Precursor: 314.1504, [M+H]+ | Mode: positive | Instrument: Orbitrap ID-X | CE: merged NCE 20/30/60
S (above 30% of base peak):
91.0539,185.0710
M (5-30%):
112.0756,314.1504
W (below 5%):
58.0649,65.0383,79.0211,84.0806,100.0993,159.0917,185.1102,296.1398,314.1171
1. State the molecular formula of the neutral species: C17H19N3O3
2. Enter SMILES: OC(=O)C1CCCN(C(=O)c2cnn(Cc3ccccc3)c2)C1
